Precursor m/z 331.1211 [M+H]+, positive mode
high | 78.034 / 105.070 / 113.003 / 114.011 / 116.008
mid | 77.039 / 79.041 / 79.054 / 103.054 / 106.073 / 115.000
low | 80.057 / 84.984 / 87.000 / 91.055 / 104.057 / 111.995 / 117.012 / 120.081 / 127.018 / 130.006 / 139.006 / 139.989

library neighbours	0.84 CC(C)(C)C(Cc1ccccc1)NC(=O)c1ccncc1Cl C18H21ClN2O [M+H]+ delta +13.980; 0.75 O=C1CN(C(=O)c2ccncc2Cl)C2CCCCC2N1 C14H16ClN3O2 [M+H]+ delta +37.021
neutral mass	330.1135
candidate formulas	C15H22O6S (+0.3 ppm), C18H19ClN2O2 (+1.0 ppm), C11H21F3N4S2 (-6.5 ppm), C16H18ClF3N2 (+8.4 ppm); 65 CHNOPSFCl formulas within 10 ppm
formula	C18H19ClN2O2
fragments	114.011 C5H5ClN+, 111.995 C5H3ClN+, 105.070 C8H9+, 103.054 C8H7+, 79.054 C6H7+, 78.034 C5H4N+, 77.039 C6H5+
diagnostic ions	77.039 = phenyl
smiles	O=C(c1ccncc1Cl)N(CCc1ccccc1)C1CCOC1
instrument	Bruker timsTOF Pro 2
collision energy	60 eV
ccs	174.3
